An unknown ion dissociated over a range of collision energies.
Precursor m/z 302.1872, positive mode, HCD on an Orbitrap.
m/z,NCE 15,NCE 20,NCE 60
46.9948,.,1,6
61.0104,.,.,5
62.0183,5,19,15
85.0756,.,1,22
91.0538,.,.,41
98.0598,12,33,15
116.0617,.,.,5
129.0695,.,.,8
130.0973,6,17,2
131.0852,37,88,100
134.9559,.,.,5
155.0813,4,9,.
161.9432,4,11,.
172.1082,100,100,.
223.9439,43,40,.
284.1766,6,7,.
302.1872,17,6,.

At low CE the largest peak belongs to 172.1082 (C7H14N3O2+); by high CE, 131.0852 (C10H11+) is largest.
ADDUCT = [M+H]+
FRAGMENTS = 172.1082 C7H14N3O2+; 131.0852 C10H11+; 130.0973 C5H12N3O+; 98.0598 C5H8NO+; 91.0538 C7H7+; 85.0756 C4H9N2+
FORMULA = C17H23N3O2
SMILES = O=C1CCN(CC(=O)NC2CCCc3ccccc32)CCN1
